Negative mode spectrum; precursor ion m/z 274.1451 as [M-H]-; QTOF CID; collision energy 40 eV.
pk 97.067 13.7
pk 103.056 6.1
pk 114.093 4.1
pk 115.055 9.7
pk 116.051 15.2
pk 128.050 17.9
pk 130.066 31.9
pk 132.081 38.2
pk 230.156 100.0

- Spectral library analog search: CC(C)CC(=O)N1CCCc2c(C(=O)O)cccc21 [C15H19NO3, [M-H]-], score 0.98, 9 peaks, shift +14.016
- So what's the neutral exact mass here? 275.1521
- Possible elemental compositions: C16H21NO3 (+0.8 ppm), C9H21N7OS (-1.6 ppm), C13H22FNO4 (-3.3 ppm), C10H22N5O2P (+4.6 ppm), C14H20F3NO (+9.7 ppm); 10 CHNOPSFCl formulas within 10 ppm
- Candidate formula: C16H21NO3
- Characteristic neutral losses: CO2 (carbon dioxide) to 230.156
- In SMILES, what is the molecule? CC(C)CCC(=O)N1CCCc2c(C(=O)O)cccc21
